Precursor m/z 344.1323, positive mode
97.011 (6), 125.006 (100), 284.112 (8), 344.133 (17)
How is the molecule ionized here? [M+H]+
Neutral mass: 343.1242
Formulas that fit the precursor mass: C11H23ClFN5O2S (+1.5 ppm), C19H21NO3S (+2.4 ppm), C16H19F2NO5 (+5.5 ppm), C12H24ClFN3O3P (+6.5 ppm), C13H21ClF3N3O2 (-7.0 ppm); 61 CHNOPSFCl formulas within 10 ppm
Which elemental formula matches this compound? C19H21NO3S
Ion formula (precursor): C19H22NO3S+
Q: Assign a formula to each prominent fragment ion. 284.112 C17H18NOS+, 125.006 C6H5OS+, 97.011 C5H5S+
Resolved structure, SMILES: c1cccc(C2(C(=O)OC)CCN(C(=O)c3sccc3C)CC2)c1
Instrument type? Bruker timsTOF Pro 2
Energy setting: 20/40/60 eV combined
Collision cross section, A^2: 180.2
